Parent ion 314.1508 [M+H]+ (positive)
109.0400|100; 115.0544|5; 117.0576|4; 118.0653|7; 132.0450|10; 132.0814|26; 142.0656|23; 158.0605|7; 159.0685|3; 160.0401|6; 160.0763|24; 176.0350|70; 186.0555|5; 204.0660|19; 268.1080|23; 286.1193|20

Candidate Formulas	C17H19N3O3 (+2.8 ppm), C15H21F2N3S (+3.5 ppm), C13H25ClFNO4 (-6.7 ppm); 34 CHNOPSFCl formulas within 10 ppm
Formula	C17H19N3O3
Precursor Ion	C17H20N3O3+
Fragments	268.1080 C15H14N3O2+, 160.0763 C10H10NO+, 142.0656 C10H8N+, 132.0814 C9H10N+, 109.0400 C5H5N2O+
Smiles	c1(C(=O)N2CCCc3cc(C(=O)OCC)ccc32)ccnn1C
Name	ethyl 1-(1-methyl-1H-pyrazole-5-carbonyl)-1,2,3,4-tetrahydroquinoline-6-carboxylate
Instrument	Bruker timsTOF Pro 2
Collision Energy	40 eV
Ccs	180.7
